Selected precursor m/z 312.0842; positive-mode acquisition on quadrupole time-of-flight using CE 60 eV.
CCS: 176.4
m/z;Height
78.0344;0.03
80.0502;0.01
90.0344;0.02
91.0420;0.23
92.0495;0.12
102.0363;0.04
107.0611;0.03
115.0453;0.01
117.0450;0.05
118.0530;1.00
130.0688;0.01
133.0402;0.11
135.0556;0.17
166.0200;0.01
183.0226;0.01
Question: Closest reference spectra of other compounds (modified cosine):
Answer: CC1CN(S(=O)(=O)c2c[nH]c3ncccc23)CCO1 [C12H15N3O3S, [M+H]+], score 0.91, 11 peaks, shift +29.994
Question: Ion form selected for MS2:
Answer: [M+H]+
Question: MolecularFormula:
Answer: C13H17N3O2S2
Question: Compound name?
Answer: 2,2-dimethyl-4-{1H-pyrrolo[2,3-b]pyridine-3-sulfonyl}thiomorpholine
Question: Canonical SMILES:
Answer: CC1(C)CN(S(=O)(=O)c2c[nH]c3ncccc23)CCS1
